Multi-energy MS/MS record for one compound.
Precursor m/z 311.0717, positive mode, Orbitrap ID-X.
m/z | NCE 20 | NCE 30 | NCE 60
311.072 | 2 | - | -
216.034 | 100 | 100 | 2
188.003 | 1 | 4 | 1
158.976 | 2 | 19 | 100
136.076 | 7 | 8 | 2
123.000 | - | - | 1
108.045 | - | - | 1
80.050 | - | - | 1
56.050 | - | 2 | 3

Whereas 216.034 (C10H12Cl2N+) is the most intense fragment under gentle conditions, 158.976 (C7H5Cl2+) prevails under harsh ones.
{"adduct": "[M+H]+", "formula": "C15H16Cl2N2O", "smiles": "Clc1cccc(CNCCCOc2ccccn2)c1Cl"}
